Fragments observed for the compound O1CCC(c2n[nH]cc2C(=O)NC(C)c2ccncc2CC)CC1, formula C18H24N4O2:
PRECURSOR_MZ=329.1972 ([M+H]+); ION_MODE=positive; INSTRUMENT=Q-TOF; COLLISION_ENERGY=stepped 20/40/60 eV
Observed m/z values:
# Intense, 30-100%
329.1986
# Moderate, 5-30%
106.0663,108.0819,118.0662,119.0718,133.0770,134.0974,151.1239
# Faint, 0-5%
93.0585,118.0534,121.0770,161.0718,179.0823
Collision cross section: 188.3
